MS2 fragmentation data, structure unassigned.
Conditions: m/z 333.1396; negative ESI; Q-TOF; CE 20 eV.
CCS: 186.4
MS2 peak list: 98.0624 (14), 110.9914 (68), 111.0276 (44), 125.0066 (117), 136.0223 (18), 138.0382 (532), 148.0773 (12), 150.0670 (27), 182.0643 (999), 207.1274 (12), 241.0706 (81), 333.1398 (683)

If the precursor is [M-H]-, then M = 333.1396 + 1.0073 = 334.1469 Da.
54 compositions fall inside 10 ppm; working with C16H22N4O2S (+1.6 ppm; RDBE 8).
Diagnostic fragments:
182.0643 C9H12NOS-, loss of C7H9N3O
138.0382 C7H8NS-, loss of C9H13N3O2
125.0066 C6H5OS-, loss of C10H16N4O
111.0276 C6H7S-, loss of C10H14N4O2
110.9914 C5H3OS-, loss of C11H18N4O
Fragment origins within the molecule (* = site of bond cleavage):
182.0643 *N1CC(C)OC(c2ccsc2)C1
125.0066 *CC(O*)c1ccsc1
111.0276 *CC(*)c1ccsc1
110.9914 *OC(*)c1ccsc1
Correct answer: CC1CN(C(=O)Nc2cnn(C(C)C)c2)CC(c2ccsc2)O1 with formula C16H22N4O2S
